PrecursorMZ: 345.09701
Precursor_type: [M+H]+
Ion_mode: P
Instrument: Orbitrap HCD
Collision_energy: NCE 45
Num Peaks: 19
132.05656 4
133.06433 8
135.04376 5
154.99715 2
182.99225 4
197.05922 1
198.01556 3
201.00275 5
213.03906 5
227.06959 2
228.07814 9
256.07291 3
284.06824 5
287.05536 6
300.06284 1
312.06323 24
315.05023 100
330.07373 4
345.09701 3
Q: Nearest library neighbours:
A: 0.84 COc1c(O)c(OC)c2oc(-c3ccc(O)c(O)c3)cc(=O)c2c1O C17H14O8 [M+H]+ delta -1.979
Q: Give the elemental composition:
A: C18H16O7
Q: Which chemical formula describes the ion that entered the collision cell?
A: C18H17O7+
Q: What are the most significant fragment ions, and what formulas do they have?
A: 330.07373 C17H14O7+, 315.05023 C16H11O7+, 312.06323 C17H12O6+, 287.05536 C15H11O6+, 284.06824 C16H12O5+
Q: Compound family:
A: Flavonoids / O-methylated flavonoids
Q: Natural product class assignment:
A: Shikimates and Phenylpropanoids / Flavonoids
Q: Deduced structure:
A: COc1ccc(-c2cc(=O)c3c(O)c(OC)c(O)c(OC)c3o2)cc1
Q: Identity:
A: Nevadensin
Q: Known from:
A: Mentha x piperita, Limnophila geoffrayi, Ocimum americanum, Helianthus annuus and 26 more
